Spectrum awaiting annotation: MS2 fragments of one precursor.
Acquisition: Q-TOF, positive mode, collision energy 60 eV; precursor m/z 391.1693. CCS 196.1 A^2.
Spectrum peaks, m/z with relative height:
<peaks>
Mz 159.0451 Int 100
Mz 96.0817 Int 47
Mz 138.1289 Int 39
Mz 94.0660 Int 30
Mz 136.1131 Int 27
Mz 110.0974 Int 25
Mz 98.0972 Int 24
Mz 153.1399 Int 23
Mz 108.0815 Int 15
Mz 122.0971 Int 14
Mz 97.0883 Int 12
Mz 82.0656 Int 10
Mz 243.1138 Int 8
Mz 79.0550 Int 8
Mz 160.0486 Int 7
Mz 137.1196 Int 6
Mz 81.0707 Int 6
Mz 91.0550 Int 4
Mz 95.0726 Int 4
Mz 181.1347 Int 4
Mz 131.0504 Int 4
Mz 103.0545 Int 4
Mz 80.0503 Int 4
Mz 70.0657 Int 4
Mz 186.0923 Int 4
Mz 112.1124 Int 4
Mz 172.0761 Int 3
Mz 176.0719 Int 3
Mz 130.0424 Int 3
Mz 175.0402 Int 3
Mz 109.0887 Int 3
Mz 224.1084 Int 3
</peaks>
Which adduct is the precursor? [M+H]+
State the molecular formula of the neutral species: C20H26N2O4S
Record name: 3-(methanesulfonylmethyl)-N-{9-methyl-9-azabicyclo[3.3.1]nonan-3-yl}-1-benzofuran-2-carboxamide
Structural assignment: CN1C2CCCC1CC(NC(=O)c1oc3ccccc3c1CS(C)(=O)=O)C2
